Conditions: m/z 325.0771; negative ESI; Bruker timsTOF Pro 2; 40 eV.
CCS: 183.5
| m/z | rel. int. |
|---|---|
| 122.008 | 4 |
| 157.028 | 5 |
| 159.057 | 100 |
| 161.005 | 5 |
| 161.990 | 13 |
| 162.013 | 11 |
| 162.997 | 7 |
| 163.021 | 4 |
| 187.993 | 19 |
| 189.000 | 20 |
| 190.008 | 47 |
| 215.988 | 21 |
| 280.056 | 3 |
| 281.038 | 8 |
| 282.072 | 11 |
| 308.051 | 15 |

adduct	[M-H]-
precursor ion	C16H13N4O2S-
fragments	215.988 C9H2N3O2S-; 190.008 C8H4N3OS-; 187.993 C8H2N3OS-
formula	C16H14N4O2S
smiles	Cc1ccccc1C(=O)Nc1nc(-c2c[nH]c(C(N)=O)c2)cs1
